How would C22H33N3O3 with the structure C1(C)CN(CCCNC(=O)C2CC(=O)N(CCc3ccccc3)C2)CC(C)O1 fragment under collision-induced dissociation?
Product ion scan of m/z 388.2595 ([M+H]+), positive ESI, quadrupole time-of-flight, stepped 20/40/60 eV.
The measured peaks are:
strong (>30%): 105.070 [C8H9+] 134.097 [C9H12N+] 140.071 [C7H10NO2+] 388.260 [C22H34N3O3+]
medium (5-30%): 112.040 [C5H6NO2+]
weak (<5%): 77.038 [C6H5+] 79.054 [C6H7+] 84.044 [C4H6NO+] 103.054 [C8H7+] 117.070 [C9H9+] 128.107 [C7H14NO+] 156.138 [C9H18NO+] 273.160 [C16H21N2O2+]
CCS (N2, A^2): 193.6
